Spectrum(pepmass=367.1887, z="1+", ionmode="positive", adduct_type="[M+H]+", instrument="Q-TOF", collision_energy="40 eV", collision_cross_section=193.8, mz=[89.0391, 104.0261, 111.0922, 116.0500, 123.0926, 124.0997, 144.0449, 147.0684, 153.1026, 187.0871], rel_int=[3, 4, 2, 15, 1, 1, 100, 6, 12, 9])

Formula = C19H22N6O2
Rdbe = 12
Smiles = Cc1nn(C)c(C)c1C1COCCN1C(=O)c1ccc(-n2ccnn2)cc1
